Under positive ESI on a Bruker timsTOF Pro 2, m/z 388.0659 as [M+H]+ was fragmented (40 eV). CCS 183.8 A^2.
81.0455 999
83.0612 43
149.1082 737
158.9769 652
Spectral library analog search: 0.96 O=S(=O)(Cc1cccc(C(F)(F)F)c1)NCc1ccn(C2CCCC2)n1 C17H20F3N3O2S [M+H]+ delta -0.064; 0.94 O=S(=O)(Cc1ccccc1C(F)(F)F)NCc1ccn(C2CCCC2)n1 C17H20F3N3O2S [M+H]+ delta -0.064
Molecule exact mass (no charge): 387.0575
Which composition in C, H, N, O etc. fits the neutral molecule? C16H19Cl2N3O2S
Which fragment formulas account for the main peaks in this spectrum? 158.9769 C7H5Cl2+, 149.1082 C9H13N2+, 83.0612 C4H7N2+, 81.0455 C4H5N2+
Annotation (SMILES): O=S(=O)(Cc1c(Cl)cccc1Cl)NCc1ccn(C2CCCC2)n1
